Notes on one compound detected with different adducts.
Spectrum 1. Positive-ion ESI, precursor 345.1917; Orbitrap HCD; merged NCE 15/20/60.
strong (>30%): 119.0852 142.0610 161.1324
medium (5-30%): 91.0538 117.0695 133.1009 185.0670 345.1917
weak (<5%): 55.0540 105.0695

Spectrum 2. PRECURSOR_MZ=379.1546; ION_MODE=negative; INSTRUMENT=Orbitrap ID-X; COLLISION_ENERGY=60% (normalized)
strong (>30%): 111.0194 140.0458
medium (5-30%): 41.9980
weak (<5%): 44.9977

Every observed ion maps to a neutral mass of 344.1844 from 345.1917 as [M+H]+, 344.1852 from 379.1546 as [M+Cl]-.
Question: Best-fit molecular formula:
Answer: C18H24N4O3
Question: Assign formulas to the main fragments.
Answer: from the [M+H]+ precursor, 185.0670 C6H9N4O3+, 161.1324 C12H17+, 142.0610 C5H8N3O2+, 119.0852 C9H11+, 91.0538 C7H7+
Question: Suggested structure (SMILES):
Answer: CCc1ccc(C(NC(=O)N2CC3(C2)NC(=O)NC3=O)C(C)C)cc1
